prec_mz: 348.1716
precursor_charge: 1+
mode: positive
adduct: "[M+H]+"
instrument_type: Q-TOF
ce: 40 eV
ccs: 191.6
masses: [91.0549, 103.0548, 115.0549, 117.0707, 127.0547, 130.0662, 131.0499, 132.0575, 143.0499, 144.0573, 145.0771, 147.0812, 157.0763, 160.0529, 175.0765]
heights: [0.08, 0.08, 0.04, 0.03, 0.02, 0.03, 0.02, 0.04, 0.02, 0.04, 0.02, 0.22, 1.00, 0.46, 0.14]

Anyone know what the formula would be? C21H21N3O2
Which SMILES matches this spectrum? COc1ccccc1C1CC1C(=O)NCc1ncc(-c2ccccc2)[nH]1
Compound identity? 2-(2-methoxyphenyl)-N-[(5-phenyl-1H-imidazol-2-yl)methyl]cyclopropane-1-carboxamide
